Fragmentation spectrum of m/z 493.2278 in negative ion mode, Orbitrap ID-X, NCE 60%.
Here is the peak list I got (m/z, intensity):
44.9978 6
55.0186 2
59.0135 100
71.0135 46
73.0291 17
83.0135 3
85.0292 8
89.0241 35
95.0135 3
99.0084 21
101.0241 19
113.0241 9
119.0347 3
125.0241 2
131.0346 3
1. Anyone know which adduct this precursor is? [M+HCOO]-
2. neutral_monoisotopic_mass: 448.2308
3. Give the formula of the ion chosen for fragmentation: C22H37O12-
4. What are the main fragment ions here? 101.0241 C4H5O3-, 99.0084 C4H3O3-, 89.0241 C3H5O3-, 71.0135 C3H3O2-, 59.0135 C2H3O2-
5. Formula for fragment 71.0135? C3H3O2-
6. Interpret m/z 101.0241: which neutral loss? C18H32O9
7. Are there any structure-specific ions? 113.0241 = hexuronic-acid or hexose ring fragment; 59.0135 = acetate or sugar cross-ring ion
8. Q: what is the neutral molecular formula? C21H36O10
9. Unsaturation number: 4
10. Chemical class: Lipids and lipid-like molecules > Prenol lipids > Terpene glycosides
11. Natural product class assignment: Terpenoids; Monoterpenoids; Acyclic monoterpenoids
12. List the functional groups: alcohol; glycoside; prenyl
13. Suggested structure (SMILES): CC(C)=CCCC(C)=CCOC1OC(COC2OCC(O)(CO)C2O)C(O)C(O)C1O
14. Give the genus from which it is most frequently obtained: Hypoxis
